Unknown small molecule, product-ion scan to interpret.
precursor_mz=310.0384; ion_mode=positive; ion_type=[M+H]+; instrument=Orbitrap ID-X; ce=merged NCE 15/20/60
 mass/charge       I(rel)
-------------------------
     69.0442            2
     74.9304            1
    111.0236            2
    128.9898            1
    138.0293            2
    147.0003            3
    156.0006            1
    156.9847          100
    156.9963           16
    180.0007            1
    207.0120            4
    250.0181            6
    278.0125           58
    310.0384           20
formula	C13H9ClFN3O3
smiles	COC(=O)c1nccnc1NC(=O)c1cc(Cl)ccc1F
name	methyl 3-(5-chloro-2-fluorobenzamido)pyrazine-2-carboxylate
